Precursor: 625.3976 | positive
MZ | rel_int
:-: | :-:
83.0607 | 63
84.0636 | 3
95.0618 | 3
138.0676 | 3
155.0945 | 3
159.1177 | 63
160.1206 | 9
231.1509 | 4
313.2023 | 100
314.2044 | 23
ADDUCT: [2M+H]+
NEUTRAL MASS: 312.1950
FORMULA: C18H24N4O
PRECURSOR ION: C36H49N8O2+
GROUPS: urea; benzene ring; pyrazole
SMILES: CC(NC(=O)NCc1cnn(C)c1)c1ccc2c(c1)CCCC2
INSTRUMENT: Bruker timsTOF Pro 2
COLLISION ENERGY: 20/40/60 eV combined
CCS: 255.2
